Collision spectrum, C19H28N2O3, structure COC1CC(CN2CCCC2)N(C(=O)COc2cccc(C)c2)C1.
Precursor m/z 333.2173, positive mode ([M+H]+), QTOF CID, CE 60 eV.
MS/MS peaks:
s [above 30% of base peak]	82.0657	83.0734	84.0453	84.0813	91.0546	97.0890	125.0848
m [5-30%]	68.0499	77.0395	80.0500	93.0705	96.0814	105.0704	108.0815	110.0611	120.0813	121.0657	124.0766	136.1131	145.0662
Collision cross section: 178.7
